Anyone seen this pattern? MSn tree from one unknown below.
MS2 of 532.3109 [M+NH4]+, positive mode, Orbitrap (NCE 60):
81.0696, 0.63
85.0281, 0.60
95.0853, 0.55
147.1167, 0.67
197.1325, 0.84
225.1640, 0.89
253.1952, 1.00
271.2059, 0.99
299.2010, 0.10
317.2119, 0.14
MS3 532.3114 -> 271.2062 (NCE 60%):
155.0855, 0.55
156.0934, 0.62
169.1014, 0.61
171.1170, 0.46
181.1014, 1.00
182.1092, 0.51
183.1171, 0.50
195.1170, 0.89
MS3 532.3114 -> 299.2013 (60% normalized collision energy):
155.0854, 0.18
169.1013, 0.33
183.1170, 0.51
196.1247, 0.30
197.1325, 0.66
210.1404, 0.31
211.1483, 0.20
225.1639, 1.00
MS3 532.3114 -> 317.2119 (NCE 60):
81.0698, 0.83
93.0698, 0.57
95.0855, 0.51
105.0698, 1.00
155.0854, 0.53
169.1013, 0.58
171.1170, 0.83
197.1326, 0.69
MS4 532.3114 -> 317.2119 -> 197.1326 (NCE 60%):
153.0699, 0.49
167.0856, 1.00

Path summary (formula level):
C26H46NO10+ -(C7H19NO9)-> C19H27O+
C26H46NO10+ -(C6H19NO8)-> C20H27O2+
C26H46NO10+ -(C6H17NO7)-> C20H29O3+ -(C5H12O3)-> C15H17+
1. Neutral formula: C26H42O10
2. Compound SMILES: CC1(CCOC2OC(CO)C(O)C(O)C2O)CCC23OC2(C1)C(O)CC1C(C)(C(=O)O)CCCC13C
